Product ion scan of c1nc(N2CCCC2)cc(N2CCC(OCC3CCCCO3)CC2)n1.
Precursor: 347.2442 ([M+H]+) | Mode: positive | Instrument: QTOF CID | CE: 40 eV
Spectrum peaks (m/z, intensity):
HIGH (>30%):
177.1141 [C9H13N4+] 231.1609 [C13H19N4+] 347.2443 [C19H31N4O2+]
MID (5-30%):
203.1297 [C11H15N4+]
Collision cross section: 194.7
